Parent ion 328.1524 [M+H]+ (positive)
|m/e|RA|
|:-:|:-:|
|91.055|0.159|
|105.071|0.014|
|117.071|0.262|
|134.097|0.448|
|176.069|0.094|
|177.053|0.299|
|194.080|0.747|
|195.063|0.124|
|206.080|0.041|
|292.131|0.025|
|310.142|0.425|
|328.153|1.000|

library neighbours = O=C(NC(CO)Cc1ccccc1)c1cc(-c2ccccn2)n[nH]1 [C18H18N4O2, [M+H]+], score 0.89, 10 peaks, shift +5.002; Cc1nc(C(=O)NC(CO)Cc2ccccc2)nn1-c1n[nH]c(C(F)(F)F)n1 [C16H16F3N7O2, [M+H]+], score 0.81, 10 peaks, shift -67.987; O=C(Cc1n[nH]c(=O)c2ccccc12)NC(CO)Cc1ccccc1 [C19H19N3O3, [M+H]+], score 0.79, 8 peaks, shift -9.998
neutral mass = 327.1444
formula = C15H17N7O2
fragments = 310.142 C15H16N7O+; 194.080 C6H8N7O+; 177.053 C6H5N6O+; 134.097 C9H12N+; 117.071 C9H9+
diagnostic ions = 91.055 = benzyl/tropylium
smiles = Cc1nc(C(=O)NC(CO)Cc2ccccc2)nn1-c1nnc[nH]1
instrument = Bruker timsTOF Pro 2
collision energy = 20 eV
ccs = 178.6
